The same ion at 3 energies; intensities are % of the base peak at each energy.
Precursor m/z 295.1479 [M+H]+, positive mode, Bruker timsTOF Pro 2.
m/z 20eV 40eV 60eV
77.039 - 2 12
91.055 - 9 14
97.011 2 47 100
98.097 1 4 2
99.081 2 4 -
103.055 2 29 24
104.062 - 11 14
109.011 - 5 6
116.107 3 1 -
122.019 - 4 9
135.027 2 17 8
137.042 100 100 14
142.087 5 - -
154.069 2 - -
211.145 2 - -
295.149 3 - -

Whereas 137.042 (C8H9S+) is the most intense fragment under gentle conditions, 97.011 (C5H5S+) prevails under harsh ones.
Q: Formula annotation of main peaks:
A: 137.042 C8H9S+; 135.027 C8H7S+; 97.011 C5H5S+; 77.039 C6H5+
Q: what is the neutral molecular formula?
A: C15H22N2O2S
Q: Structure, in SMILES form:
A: CC1C(O)CCCN1C(=O)NC(c1cccs1)C1CC1
Q: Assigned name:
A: N-[cyclopropyl(thiophen-2-yl)methyl]-3-hydroxy-2-methylpiperidine-1-carboxamide
